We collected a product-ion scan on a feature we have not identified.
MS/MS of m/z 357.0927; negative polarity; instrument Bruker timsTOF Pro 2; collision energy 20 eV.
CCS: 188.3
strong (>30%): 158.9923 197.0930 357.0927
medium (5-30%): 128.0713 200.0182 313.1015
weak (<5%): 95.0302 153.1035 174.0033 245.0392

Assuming [M-H]-, what neutral mass results? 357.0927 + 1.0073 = 358.1000 Da.
formula_candidates=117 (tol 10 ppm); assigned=C15H19FN2O5S; error=+0.3 ppm; rdbe=7
Observed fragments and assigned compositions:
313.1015 C14H18FN2O3S-, loss of carbon dioxide (CO2)
200.0182 C8H7FNO2S-, loss of C7H11NO3
197.0930 C9H13N2O3-, loss of C6H5FO2S
158.9923 C6H4FO2S-, loss of C9H14N2O3
128.0713 C6H10NO2-, loss of C9H8FNO3S
Formula C15H19FN2O5S - structure CC(NS(=O)(=O)c1ccc(F)cc1)C(=O)NC1(C(=O)O)CCCC1.
